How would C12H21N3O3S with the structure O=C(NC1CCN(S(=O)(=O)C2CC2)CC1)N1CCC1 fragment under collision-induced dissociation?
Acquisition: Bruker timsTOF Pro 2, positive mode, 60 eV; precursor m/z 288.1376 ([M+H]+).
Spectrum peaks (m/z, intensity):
67.043 : 10; 67.054 : 9; 68.050 : 30; 80.049 : 31; 81.056 : 9; 82.066 : 100; 83.073 : 12; 84.045 : 99; 84.081 : 48; 96.082 : 7; 101.071 : 9; 105.002 : 9
CCS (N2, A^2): 161.3
